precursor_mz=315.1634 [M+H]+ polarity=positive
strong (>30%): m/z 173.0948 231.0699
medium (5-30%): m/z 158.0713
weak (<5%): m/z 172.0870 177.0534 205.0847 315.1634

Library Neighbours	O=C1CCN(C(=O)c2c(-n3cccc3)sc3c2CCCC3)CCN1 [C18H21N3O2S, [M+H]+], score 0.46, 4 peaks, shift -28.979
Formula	C17H22N4S
Smiles	CCCCCCSc1nnc2c(n1)[nH]c1ccc(CC)cc12
Instrument	Orbitrap ID-X
Collision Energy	NCE 45
